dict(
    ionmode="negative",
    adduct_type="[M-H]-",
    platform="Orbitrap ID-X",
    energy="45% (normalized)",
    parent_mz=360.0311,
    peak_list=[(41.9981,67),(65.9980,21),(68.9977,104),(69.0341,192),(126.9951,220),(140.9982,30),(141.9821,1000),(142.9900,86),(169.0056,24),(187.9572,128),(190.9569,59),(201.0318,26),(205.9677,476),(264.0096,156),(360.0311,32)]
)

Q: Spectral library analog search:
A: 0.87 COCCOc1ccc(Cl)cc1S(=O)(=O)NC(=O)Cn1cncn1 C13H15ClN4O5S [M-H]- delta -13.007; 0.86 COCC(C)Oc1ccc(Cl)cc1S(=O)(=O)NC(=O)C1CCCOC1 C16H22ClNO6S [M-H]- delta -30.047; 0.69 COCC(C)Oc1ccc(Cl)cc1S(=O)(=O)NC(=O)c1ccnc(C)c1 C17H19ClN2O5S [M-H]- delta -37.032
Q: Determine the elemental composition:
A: C14H16ClNO6S
Q: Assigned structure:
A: COCCOc1ccc(Cl)cc1S(=O)(=O)NC(=O)C1=COCC1
